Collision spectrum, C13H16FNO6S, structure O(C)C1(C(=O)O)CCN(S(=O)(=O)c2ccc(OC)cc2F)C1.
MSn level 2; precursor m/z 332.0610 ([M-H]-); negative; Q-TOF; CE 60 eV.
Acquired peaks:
peak(75.0249, 16)
peak(77.9664, 6)
peak(90.0108, 3)
peak(91.0191, 3)
peak(92.0273, 2)
peak(95.0308, 19)
peak(105.0345, 74)
peak(107.0504, 2)
peak(108.0222, 5)
peak(110.0176, 78)
peak(119.0499, 4)
peak(125.0276, 22)
peak(125.0407, 100)
peak(126.0121, 7)
peak(147.0440, 4)
peak(156.0448, 4)
peak(168.9838, 27)
peak(173.9795, 13)
peak(184.0065, 2)
peak(188.9893, 2)
CCS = 168.7
